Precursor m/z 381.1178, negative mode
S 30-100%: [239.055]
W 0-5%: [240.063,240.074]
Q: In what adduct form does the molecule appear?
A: [M+HCOO]-
Q: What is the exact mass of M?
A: 336.1198
Q: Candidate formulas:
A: C16H15F3N4O (-0.6 ppm), C15H22F2O4S (-3.2 ppm), C14H21FO8 (-7.3 ppm); 68 CHNOPSFCl formulas within 10 ppm
Q: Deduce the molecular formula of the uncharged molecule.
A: C16H15F3N4O
Q: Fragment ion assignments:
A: 240.074 C11H9F3N3-, 239.055 C10H6F3N4-
Q: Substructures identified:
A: alcohol, pyridine, piperidine, pyrimidine, trifluoromethyl
Q: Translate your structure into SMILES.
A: OC12CCN(c3cc(C(F)(F)F)nc(-c4ccncc4)n3)CC1C2
Q: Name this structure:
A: rac-(1R,6R)-3-[2-(pyridin-4-yl)-6-(trifluoromethyl)pyrimidin-4-yl]-3-azabicyclo[4.1.0]heptan-6-ol
Q: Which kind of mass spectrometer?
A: Bruker timsTOF Pro 2
Q: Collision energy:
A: 20/40/60 eV combined
Q: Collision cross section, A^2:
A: 189.0
